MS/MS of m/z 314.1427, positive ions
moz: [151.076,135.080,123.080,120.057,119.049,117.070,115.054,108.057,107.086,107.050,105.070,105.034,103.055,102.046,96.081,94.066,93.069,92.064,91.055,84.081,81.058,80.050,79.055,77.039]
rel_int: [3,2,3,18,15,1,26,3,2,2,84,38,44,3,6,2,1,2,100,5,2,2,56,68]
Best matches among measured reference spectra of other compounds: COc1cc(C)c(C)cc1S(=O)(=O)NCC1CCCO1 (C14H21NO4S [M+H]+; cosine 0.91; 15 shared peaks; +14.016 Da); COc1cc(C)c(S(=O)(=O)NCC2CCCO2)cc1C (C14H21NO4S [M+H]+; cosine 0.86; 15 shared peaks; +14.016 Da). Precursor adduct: [M+H]+. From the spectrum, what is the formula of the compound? C15H23NO4S. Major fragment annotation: 120.057 C8H8O+, 119.049 C8H7O+, 115.054 C9H7+, 105.070 C8H9+, 103.055 C8H7+, 91.055 C7H7+, 79.055 C6H7+, 77.039 C6H5+. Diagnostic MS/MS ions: 77.039 = phenyl. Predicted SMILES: COc1ccc(S(=O)(=O)N2CC(C)C(CO)C2)c(C)c1C. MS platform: Bruker timsTOF Pro 2. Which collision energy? 60 eV. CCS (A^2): 167.7.
